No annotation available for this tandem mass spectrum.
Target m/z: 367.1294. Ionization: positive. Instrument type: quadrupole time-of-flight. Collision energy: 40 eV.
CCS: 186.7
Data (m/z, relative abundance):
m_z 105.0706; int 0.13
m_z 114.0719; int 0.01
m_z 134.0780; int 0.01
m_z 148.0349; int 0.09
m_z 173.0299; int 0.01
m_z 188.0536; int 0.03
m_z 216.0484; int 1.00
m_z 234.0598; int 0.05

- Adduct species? [M+H]+
- Candidate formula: C18H20F2N2O2S
- Output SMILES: Cc1ccc(Cc2nc(C(=O)N3CCC(O)(C(F)F)CC3)cs2)cc1
